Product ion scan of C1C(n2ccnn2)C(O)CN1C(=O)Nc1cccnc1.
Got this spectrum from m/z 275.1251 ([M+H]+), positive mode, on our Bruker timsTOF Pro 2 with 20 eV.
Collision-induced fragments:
83.061:34[C4H7N2+] 86.061:118[C4H8NO+] 109.041:65[C5H5N2O+] 121.040:999[C6H5N2O+] 155.094:648[C6H11N4O+] 181.073:39[C7H9N4O2+] 190.099:54[C10H12N3O+] 275.126:228[C12H15N6O2+]
CCS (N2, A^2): 160.7
